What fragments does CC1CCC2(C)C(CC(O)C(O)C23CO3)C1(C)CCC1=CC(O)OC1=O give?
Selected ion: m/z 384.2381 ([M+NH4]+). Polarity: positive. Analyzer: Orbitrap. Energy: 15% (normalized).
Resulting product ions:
strong (>30%): 349.201 331.190 319.191 313.180 303.196 301.180 285.185
medium (5-30%): 384.239 295.170 283.169 267.174 257.190 255.174 239.179 221.154 199.148
